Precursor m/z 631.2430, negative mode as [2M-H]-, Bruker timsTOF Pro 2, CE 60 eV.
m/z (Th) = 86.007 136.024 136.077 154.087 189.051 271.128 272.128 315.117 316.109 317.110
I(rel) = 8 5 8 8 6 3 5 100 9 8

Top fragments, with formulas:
271.128 C16H19N2S-, 189.051 C10H9N2S-, 154.087 C8H12NO2-, 136.077 C8H10NO-, 86.007 C3H4NS-
Write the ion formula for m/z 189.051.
C10H9N2S-
Formula:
C17H20N2O2S
Proposed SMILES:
O=C(O)C1CCCCC1NCc1csc(-c2ccccc2)n1
